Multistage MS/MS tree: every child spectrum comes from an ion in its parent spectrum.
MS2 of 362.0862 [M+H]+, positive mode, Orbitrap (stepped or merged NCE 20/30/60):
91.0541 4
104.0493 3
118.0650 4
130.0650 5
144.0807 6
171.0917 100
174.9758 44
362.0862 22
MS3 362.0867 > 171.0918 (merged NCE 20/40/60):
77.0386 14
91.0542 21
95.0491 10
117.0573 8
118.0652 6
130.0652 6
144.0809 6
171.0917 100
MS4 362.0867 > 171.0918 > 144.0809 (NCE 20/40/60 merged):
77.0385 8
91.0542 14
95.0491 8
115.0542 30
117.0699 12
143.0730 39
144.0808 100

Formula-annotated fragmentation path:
C18H15ClF2N3O+ -(C7H4ClF2NO)-> C11H11N2+ -(CHN)-> C10H10N+
{"formula": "C18H14ClF2N3O", "smiles": "O=C(NCCc1ccn(-c2ccccc2)n1)c1cc(F)c(F)cc1Cl"}
